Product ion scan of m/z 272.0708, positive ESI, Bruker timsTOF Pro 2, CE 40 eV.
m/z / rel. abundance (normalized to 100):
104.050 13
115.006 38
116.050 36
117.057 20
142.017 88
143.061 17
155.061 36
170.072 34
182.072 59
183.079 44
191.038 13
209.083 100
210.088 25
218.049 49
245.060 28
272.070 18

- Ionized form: [M+H]+
- Assigned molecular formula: C13H10ClN5
- Proposed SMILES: Clc1cncnc1Nc1cnn(-c2ccccc2)c1
